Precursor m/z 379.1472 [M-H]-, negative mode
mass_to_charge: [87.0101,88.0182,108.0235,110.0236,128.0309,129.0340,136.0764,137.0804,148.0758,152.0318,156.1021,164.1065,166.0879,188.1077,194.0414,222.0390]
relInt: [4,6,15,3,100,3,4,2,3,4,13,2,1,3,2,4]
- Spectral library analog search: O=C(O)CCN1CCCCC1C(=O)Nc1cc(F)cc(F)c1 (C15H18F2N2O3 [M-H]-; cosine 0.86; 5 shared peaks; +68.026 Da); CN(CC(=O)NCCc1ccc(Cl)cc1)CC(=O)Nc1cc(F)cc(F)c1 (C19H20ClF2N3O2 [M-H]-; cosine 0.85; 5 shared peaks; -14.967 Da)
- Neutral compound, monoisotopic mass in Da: 380.1548
- Which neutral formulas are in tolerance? C19H22F2N2O4 (-0.8 ppm), C9H24Cl2F2N10 (+3.7 ppm), C9H21ClF4N10 (-8.0 ppm), C14H28F3O6P (-8.1 ppm); 104 CHNOPSFCl formulas within 10 ppm
- Which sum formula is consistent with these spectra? C19H22F2N2O4
- Which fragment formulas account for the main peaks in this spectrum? 156.1021 C8H14NO2-; 128.0309 C6H4F2N-; 108.0235 C6H3FN-
- Count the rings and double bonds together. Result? 9
- Structure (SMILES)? O=C(O)CCC1CCCN(C(=O)C2CC(=O)N(c3cc(F)cc(F)c3)C2)C1
- Which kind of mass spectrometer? Bruker timsTOF Pro 2
- Collision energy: 60 eV
- CCS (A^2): 197.3
